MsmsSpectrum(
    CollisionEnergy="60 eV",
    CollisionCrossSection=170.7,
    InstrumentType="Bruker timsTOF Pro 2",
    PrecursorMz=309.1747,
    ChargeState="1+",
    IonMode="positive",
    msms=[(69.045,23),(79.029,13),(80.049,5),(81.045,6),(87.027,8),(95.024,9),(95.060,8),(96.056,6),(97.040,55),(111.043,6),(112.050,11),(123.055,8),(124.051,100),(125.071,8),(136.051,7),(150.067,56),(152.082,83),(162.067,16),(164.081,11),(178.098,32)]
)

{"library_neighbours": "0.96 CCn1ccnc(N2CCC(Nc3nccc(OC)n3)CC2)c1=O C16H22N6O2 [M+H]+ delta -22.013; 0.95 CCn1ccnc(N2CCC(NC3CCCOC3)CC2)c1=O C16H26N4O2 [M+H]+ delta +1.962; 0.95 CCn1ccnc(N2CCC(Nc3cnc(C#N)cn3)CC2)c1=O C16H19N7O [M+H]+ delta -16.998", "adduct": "[M+H]+", "formula": "C15H24N4OS", "fragments": "178.098 C9H12N3O+; 152.082 C7H10N3O+; 150.067 C7H8N3O+; 124.051 C5H6N3O+; 97.040 C4H5N2O+", "smiles": "CCn1ccnc(N2CCC(NC3CCSC3)CC2)c1=O"}
